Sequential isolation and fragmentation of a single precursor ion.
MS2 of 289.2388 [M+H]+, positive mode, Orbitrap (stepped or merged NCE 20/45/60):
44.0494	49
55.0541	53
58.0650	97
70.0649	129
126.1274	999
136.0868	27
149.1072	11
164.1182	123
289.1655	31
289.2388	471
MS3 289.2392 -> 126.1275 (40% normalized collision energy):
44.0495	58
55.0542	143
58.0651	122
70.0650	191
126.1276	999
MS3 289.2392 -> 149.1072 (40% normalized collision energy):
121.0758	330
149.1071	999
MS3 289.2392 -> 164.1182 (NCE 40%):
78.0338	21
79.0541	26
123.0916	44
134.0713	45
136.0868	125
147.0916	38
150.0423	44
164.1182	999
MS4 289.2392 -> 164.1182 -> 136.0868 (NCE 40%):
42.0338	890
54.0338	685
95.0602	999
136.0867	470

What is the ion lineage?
C17H29N4+ -(C9H13N3)-> C8H16N+
C17H29N4+ -(C8H16N2)-> C9H13N2+
C17H29N4+ -(C8H15N)-> C9H14N3+ -(C2H4)-> C7H10N3+
{"formula": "C17H28N4", "smiles": "Cc1nc2c(c(NC(C)C3CCN(C)CC3)n1)CCCC2"}
